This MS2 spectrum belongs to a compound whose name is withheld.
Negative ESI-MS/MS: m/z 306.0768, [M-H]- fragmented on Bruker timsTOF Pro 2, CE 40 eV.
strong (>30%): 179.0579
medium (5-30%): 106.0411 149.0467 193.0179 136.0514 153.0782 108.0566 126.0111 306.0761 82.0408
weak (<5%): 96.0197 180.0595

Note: [M-H]- assumed; M = 306.0768 + 1.0073 = 307.0841 Da.
Elemental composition C13H14ClN5O2 (+1.5 ppm, RDBE 9), picked from 56 formulas within 10 ppm.
Major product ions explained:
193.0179 C9H6ClN2O-, loss of C4H7N3O
179.0579 C7H7N4O2-, loss of C6H6ClN
149.0467 C6H5N4O-, loss of C7H8ClNO
136.0514 C6H6N3O-, loss of C7H7ClN2O
106.0411 C5H4N3-, loss of C8H9ClN2O2
Annotated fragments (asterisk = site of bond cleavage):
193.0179 *CC(*)NC(=O)c1cncc(Cl)c1C
179.0579 *C(=O)NC1CCOC1c1ncn[nH]1
136.0514 *C1CCOC1c1ncn[nH]1
Thus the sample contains 5-chloro-4-methyl-N-[(2R,3S)-2-(1H-1,2,4-triazol-5-yl)oxolan-3-yl]pyridine-3-carboxamide (C13H14ClN5O2), drawn as Cc1c(Cl)cncc1C(=O)NC1CCOC1c1ncn[nH]1.
